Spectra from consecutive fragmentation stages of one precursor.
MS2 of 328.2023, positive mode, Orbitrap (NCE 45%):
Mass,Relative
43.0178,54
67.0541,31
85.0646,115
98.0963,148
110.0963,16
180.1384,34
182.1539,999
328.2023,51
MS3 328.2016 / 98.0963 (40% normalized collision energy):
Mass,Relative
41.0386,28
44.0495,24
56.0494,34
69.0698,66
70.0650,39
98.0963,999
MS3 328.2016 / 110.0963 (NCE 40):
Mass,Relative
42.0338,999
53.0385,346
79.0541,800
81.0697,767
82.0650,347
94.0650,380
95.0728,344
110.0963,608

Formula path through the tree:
C19H26N3O2+, minus C13H14N2O2 gives C6H12N+
C19H26N3O2+, minus C12H14N2O2 gives C7H12N+
adduct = [M+H]+
formula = C19H25N3O2
smiles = O=c1c2ccccc2ncn1CC1CCN(CC2CCCO2)CC1
